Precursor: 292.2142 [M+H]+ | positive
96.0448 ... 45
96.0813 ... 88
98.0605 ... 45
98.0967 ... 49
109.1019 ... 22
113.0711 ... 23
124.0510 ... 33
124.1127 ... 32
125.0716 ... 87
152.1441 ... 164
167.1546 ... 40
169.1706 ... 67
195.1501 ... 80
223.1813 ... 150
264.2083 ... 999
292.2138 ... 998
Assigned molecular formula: C15H25N5O. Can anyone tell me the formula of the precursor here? C15H26N5O+. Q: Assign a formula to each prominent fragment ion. 195.1501 C11H19N2O+; 169.1706 C10H21N2+; 167.1546 C10H19N2+; 152.1441 C10H18N+; 98.0967 C6H12N+; 98.0605 C5H8NO+; 96.0813 C6H10N+; 96.0448 C5H6NO+. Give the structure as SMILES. CN1CCC(C2CCN(C(=O)Cc3cnnn3C)C2)CC1. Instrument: Bruker timsTOF Pro 2. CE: stepped 20/40/60 eV. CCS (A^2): 161.6.
